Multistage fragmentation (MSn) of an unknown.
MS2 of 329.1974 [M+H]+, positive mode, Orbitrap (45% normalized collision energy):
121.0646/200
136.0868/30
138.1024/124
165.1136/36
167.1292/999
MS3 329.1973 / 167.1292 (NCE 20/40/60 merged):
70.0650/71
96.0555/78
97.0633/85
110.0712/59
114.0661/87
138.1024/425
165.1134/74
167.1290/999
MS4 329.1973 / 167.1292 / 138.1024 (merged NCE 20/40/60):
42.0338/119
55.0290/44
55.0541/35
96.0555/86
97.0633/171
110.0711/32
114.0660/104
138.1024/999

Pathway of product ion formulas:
C18H25N4O2+, minus C10H10O2 gives C8H15N4+, minus CH3N gives C7H12N3+
Neutral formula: C18H24N4O2. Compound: 3-(4-METHOXYPHENYL)-1-[3-(5-METHYL-4H-1,2,4-TRIAZOL-3-YL)PIPERIDIN-1-YL]PROPAN-1-ONE. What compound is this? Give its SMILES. COc1ccc(CCC(=O)N2CCCC(c3n[nH]c(C)n3)C2)cc1.
